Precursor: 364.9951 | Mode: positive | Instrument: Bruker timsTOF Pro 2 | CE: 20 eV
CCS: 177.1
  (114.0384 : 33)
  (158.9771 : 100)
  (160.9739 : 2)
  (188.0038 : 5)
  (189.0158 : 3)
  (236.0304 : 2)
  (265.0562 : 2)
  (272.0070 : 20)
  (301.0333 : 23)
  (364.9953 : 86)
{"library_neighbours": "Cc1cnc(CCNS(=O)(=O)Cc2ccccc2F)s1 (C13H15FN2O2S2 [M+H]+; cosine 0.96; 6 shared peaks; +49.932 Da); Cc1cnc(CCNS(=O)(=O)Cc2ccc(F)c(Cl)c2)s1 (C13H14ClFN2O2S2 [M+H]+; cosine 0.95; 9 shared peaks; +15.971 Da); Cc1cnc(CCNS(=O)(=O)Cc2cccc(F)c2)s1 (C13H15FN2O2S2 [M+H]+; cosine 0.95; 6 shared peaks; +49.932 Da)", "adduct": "[M+H]+", "neutral_mass": "363.9874", "formula": "C13H14Cl2N2O2S2", "fragments": "189.0158 C6H9N2OS2+, 114.0384 C5H8NS+", "smiles": "Cc1cnc(CCNS(=O)(=O)Cc2ccc(Cl)cc2Cl)s1", "name": "1-(2,4-dichlorophenyl)-N-[2-(5-methyl-1,3-thiazol-2-yl)ethyl]methanesulfonamide"}
